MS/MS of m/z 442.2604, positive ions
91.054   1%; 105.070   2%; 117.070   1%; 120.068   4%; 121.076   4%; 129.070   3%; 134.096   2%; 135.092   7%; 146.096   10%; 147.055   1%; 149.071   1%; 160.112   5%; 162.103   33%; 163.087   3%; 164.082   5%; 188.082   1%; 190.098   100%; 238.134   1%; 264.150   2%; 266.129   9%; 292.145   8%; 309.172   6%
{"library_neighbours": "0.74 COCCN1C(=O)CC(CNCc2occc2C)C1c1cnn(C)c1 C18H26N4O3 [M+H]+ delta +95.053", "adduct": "[M+H]+", "formula": "C27H31N5O", "smiles": "O=C(NCCN1CCc2ccccc2C1)c1ccnc(N2CCNC(c3ccccc3)C2)c1", "name": "2-(3-PHENYLPIPERAZIN-1-YL)-N-[2-(1,2,3,4-TETRAHYDROISOQUINOLIN-2-YL)ETHYL]PYRIDINE-4-CARBOXAMIDE", "instrument": "Orbitrap ID-X", "collision_energy": "NCE 60%"}
